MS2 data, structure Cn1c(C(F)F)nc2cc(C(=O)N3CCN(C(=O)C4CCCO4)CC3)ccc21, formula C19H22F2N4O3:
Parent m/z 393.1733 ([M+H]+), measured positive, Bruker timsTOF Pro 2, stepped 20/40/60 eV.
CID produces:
393.1739 9 / 209.0538 100 / 181.0578 10 / 130.0531 8
CCS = 197.4
